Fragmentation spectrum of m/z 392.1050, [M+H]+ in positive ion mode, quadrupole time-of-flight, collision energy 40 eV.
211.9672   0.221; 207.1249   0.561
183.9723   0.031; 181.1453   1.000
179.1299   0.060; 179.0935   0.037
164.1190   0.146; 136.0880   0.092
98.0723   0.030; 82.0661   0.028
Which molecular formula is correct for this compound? C18H19Cl2N5O. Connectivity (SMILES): CCn1cnnc1C1CCN(C(=O)c2cc3c(Cl)c(Cl)ccc3[nH]2)CC1.
